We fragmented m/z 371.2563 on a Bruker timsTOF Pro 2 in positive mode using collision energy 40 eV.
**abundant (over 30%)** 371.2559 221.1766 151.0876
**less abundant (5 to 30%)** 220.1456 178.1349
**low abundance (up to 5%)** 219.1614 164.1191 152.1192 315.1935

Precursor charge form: [M+H]+
Formulas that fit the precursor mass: C17H31FN6O2 (-0.6 ppm), C18H35N4O2P (-2.0 ppm), C20H30N6O (+2.5 ppm), C19H34N2O5 (+6.1 ppm), C22H39ClS (+7.9 ppm); 27 CHNOPSFCl formulas within 10 ppm
Elemental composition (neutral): C20H30N6O
Fragment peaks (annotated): 221.1766 C12H21N4+, 220.1456 C12H18N3O+, 219.1614 C12H19N4+, 178.1349 C10H16N3+, 164.1191 C9H14N3+, 151.0876 C8H11N2O+
SMILES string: Cc1cc(N2CCN(C(=O)c3cn[nH]c3C(C)(C)C)CC2)nc(C(C)C)n1
